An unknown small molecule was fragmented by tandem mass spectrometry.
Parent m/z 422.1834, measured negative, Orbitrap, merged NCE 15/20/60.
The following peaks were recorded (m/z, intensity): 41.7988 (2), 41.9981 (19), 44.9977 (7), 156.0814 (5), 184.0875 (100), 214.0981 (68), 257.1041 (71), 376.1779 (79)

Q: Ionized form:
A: [M+HCOO]-
Q: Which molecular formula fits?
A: C21H23N5O2
Q: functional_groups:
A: urea; benzene ring; pyridine; pyrazole
Q: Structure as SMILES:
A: Cc1cnccc1CCNC(=O)Nc1cccc(-c2n[nH]c3c2COCC3)c1
